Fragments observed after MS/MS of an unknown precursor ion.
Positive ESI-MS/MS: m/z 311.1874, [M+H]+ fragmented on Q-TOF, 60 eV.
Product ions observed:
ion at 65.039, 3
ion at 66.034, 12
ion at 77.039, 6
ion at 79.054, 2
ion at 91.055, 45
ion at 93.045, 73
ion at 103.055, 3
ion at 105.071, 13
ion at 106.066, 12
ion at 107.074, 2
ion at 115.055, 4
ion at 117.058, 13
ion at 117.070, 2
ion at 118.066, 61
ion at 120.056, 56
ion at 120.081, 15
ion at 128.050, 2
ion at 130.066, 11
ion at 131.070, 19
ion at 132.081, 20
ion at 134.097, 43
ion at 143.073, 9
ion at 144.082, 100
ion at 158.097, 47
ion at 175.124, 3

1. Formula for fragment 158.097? C11H12N+
2. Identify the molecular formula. C18H22N4O
3. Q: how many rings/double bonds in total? 10
4. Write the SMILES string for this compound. CCC1CN(C)c2ccccc2CN1C(=O)c1cnc(C)cn1
5. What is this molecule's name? 3-ethyl-1-methyl-4-(5-methylpyrazine-2-carbonyl)-2,3,4,5-tetrahydro-1H-1,4-benzodiazepine
